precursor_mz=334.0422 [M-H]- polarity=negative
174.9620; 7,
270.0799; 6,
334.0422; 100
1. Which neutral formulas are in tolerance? C15H14ClN3O2S (-0.1 ppm), C23H10ClN (-2.1 ppm), C18H7F2N3O2 (-3.5 ppm), C10H14ClF4N3OS (+3.7 ppm), C8H11ClFN9OS (+4.5 ppm); 47 CHNOPSFCl formulas within 5 ppm
2. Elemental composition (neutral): C15H14ClN3O2S
3. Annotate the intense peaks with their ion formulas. 174.9620 C6H4ClO2S-
4. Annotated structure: Cc1cc2nc(NS(=O)(=O)c3ccc(Cl)cc3)[nH]c2cc1C
5. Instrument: Orbitrap ID-X
6. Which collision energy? 20% (normalized)
